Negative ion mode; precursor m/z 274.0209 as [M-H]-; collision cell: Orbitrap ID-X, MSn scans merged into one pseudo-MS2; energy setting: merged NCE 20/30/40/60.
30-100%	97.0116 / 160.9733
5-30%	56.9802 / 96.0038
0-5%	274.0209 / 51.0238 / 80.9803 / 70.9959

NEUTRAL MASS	275.0286
CANDIDATE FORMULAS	C6H9F3N3O4P (-0.4 ppm), C10H13NO4S2 (-1.5 ppm), C9H9NO9 (+1.6 ppm), C8H13ClF2NO3P (-2.9 ppm), C15H11Cl2N (+4.8 ppm); 20 CHNOPSFCl formulas within 5 ppm
FORMULA	C10H13NO4S2
FRAGMENTS	160.9733 C5H5O2S2-, 97.0116 C5H5S-, 96.0038 C5H4S-, 51.0238 C4H3-
SMILES	Cc1ccc(S(=O)(=O)N2CCCC2C(=O)O)s1
